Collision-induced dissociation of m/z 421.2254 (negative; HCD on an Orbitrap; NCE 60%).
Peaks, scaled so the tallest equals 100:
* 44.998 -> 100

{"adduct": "[M+HCOO]-", "formula": "C20H29FN4O2", "smiles": "O=C(NCCN1CCCCC1)NC1CCN(C(=O)c2ccccc2F)CC1"}
